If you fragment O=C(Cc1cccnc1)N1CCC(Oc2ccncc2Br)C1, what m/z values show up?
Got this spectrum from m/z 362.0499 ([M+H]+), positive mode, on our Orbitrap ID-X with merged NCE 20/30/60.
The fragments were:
intermediate (5 to 30%):
92.049, 93.057, 94.065
dominant (over 30%):
70.065, 120.044, 173.955, 189.102, 362.050
